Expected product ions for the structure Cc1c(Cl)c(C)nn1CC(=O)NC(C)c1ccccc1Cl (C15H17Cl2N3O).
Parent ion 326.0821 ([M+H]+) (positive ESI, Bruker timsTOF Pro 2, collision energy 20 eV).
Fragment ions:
139.031	100	C8H8Cl+
188.059	54	C7H11ClN3O+
326.082	14	C15H18Cl2N3O+
143.037	7	C6H8ClN2+
103.055	4	C8H7+
